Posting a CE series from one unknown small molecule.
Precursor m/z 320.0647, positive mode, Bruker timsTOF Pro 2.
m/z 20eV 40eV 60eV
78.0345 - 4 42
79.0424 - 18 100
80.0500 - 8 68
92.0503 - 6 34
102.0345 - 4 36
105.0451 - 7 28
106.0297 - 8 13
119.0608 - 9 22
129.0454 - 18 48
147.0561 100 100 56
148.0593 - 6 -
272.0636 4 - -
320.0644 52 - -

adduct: [M+H]+
fragments: 119.0608 C7H7N2+; 80.0500 C5H6N+
formula: C15H8F3N3O2
smiles: O=C(Nc1ccc(F)c(F)c1F)c1cc(-c2cccnc2)on1
